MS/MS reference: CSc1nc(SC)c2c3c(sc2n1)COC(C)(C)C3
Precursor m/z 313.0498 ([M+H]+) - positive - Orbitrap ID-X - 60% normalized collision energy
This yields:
strong (>30%): 255.008 [C10H11N2S3+] 222.028 [C10H10N2S2+] 207.004 [C9H7N2S2+] 191.981 [C8H4N2S2+]
medium (5-30%): 239.984 [C9H8N2S3+] 221.020 [C10H9N2S2+] 175.032 149.029
